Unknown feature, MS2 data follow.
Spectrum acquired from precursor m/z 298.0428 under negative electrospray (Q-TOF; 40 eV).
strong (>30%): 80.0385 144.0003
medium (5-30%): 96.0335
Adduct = [M-H]-
Neutral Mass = 299.0495
Precursor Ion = C12H13ClN3O2S-
Fragments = 80.0385 C4H4N2-
Formula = C12H14ClN3O2S
Rdbe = 7
Groups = aniline nitrogen; sulfonamide; benzene ring; pyrazole; aryl chloride
Smiles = Cc1ccc(N(C)S(=O)(=O)c2cn[nH]c2C)cc1Cl
